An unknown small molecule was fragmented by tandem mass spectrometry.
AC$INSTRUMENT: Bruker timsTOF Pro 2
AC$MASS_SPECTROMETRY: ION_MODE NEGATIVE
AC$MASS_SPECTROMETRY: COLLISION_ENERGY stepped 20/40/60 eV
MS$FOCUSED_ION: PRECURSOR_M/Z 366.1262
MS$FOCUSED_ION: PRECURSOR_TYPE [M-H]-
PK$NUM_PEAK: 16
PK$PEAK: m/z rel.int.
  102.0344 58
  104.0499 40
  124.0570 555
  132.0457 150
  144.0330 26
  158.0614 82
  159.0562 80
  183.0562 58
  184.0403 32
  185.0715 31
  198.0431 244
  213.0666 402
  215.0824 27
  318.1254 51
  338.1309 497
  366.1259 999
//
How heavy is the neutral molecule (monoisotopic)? 367.1332. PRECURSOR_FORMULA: C20H17FN3O3-. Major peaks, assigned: 338.1309 C19H17FN3O2-; 213.0666 C12H9N2O2-; 124.0570 C7H7FN-. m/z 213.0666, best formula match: C12H9N2O2-. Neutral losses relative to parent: CO (carbon monoxide) to 338.1309. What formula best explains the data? C20H18FN3O3. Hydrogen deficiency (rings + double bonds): 13. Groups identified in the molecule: amide; lactam; benzene ring; aryl fluoride. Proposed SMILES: Cc1ccc(F)c(NC(=O)C23CCC(=O)N2c2ccccc2C(=O)N3C)c1.
